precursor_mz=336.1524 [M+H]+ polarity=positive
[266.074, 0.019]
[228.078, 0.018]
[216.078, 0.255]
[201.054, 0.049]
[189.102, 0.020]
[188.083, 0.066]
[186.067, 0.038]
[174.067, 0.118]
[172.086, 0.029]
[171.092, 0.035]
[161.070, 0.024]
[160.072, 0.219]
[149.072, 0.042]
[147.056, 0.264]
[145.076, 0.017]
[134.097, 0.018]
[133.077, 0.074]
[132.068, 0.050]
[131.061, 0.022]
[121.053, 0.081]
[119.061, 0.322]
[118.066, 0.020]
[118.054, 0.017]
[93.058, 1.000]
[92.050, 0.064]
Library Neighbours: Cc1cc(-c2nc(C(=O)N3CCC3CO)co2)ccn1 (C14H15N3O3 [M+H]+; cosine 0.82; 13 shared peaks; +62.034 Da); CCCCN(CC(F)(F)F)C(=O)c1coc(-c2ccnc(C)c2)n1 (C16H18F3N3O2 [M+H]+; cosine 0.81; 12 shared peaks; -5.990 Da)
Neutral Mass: 335.1445
Formula: C17H19F2N3O2
Fragments: 216.078 C11H10N3O2+, 186.067 C10H8N3O+, 133.077 C8H9N2+, 132.068 C8H8N2+, 119.061 C7H7N2+, 92.050 C6H6N+
Smiles: Cc1cc(-c2nc(C(=O)N(CC(F)F)CC3CCC3)co2)ccn1
Name: N-(cyclobutylmethyl)-N-(2,2-difluoroethyl)-2-(2-methylpyridin-4-yl)-1,3-oxazole-4-carboxamide
Instrument: Bruker timsTOF Pro 2
Collision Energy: 60 eV
Ccs: 184.2
